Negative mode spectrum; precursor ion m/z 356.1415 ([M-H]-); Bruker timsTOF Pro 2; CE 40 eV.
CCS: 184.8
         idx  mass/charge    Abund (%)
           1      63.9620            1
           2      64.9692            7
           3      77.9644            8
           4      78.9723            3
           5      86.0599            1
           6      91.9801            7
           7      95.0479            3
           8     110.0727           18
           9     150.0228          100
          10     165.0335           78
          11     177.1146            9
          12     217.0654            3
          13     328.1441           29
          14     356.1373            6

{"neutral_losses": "CO (carbon monoxide) to 328.1441", "formula": "C14H23N5O4S", "smiles": "S(=O)(=O)(NC1CCCN(c2cc(C)nn2C)C1=O)N1CCOCC1", "name": "N-[1-(1,3-dimethyl-1H-pyrazol-5-yl)-2-oxopiperidin-3-yl]morpholine-4-sulfonamide"}
